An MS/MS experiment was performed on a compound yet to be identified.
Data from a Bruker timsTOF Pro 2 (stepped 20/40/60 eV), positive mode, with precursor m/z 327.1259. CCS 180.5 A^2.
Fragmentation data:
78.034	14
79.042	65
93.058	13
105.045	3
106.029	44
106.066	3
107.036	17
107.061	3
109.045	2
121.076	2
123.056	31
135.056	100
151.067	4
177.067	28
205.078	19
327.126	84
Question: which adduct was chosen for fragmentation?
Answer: [M+H]+
Question: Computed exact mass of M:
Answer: 326.1179
Question: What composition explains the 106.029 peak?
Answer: C6H4NO+
Question: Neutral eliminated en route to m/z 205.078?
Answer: C6H6N2O
Question: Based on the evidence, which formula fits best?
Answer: C17H15FN4O2
Question: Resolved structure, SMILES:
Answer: Cc1ccc(-c2noc(CCNC(=O)c3ccncc3)n2)cc1F
